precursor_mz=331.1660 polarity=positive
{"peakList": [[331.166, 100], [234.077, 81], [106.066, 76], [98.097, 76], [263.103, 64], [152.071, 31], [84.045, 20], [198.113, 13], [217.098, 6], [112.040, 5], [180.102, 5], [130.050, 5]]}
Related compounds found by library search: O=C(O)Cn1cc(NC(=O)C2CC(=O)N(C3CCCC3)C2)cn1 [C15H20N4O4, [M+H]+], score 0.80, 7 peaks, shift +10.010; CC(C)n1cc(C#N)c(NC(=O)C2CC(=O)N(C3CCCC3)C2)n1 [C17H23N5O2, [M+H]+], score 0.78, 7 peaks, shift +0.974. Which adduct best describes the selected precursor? [M+H]+. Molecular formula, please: C18H22N2O4. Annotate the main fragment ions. 263.103 C13H15N2O4+, 234.077 C12H12NO4+, 152.071 C8H10NO2+, 106.066 C7H8N+, 98.097 C6H12N+. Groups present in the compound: carboxylic acid; amide; lactam; benzene ring. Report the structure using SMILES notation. O=C(O)CN(C(=O)C1CC(=O)N(C2CCCC2)C1)c1ccccc1. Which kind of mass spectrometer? Bruker timsTOF Pro 2. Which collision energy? stepped 20/40/60 eV. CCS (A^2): 178.0.
